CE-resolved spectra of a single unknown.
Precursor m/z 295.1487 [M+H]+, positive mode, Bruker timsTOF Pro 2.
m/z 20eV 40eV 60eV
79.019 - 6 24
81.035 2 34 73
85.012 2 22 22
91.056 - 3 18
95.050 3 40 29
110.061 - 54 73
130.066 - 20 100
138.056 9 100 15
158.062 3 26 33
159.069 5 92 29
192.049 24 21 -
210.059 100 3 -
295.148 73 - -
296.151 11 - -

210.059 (C10H12NO2S+) dominates at low energy and 130.066 (C9H8N+) at high energy.
FRAGMENTS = 210.059 C10H12NO2S+; 192.049 C10H10NOS+; 159.069 C10H9NO+; 158.062 C10H8NO+; 138.056 C7H8NO2+; 130.066 C9H8N+; 110.061 C6H8NO+; 85.012 C4H5S+
FORMULA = C15H22N2O2S
SMILES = O=C(NCC1CSC1)c1ccc(CN2CCCCC2)o1
